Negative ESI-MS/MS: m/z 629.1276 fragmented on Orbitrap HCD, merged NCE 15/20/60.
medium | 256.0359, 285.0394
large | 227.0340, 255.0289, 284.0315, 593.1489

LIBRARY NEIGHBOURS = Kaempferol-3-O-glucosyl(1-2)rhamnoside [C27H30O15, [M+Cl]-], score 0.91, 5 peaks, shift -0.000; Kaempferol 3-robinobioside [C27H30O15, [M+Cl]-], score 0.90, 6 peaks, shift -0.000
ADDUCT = [M+Cl]-
FORMULA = C27H30O15
NP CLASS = Shikimates and Phenylpropanoids; Flavonoids
SMILES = Oc1cc(O)c2c(=O)c(OC3OC(CO)C(O)C(O)C3OC3OC(C)C(O)C(O)C3O)c(-c3ccc(O)cc3)oc2c1
NAME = kaempferol 3-neohesperidoside
